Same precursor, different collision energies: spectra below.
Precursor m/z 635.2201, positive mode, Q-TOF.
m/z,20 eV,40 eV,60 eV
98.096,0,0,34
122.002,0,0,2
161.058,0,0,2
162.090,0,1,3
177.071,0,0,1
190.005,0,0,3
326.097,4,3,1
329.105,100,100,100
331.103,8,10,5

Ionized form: [2M+Na]+
What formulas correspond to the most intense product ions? 329.105 C14H18N4NaO2S+; 98.096 C6H12N+
Which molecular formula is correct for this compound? C14H18N4O2S
Give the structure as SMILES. CC(=O)NC1(c2noc(-c3scnc3C)n2)CCCCC1
